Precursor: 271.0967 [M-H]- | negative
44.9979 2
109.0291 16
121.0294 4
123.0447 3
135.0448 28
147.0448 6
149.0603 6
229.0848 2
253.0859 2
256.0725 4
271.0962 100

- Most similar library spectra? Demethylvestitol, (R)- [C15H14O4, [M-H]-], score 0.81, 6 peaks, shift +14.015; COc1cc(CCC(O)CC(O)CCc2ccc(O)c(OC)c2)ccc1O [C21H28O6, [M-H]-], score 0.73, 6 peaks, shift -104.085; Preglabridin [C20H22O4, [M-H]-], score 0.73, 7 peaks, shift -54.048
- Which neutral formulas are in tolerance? C11H17ClN4O2 (-0.1 ppm), C10H17N4O3P (+0.5 ppm), C16H16O4 (-3.2 ppm), C10H21ClO6 (+4.8 ppm); 14 CHNOPSFCl formulas within 5 ppm
- Neutral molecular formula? C16H16O4
- Sum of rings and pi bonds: 9
- What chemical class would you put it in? Phenylpropanoids and polyketides > Isoflavonoids > O-methylated isoflavonoids
- Assign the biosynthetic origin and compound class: Shikimates and Phenylpropanoids / Isoflavonoids
- Translate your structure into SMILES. COc1ccc(C2COc3cc(O)ccc3C2)c(O)c1
- What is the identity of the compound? (-)-Vestitol
- Usual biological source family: Fabaceae
- Instrument: Orbitrap ID-X
- CE: NCE 20%
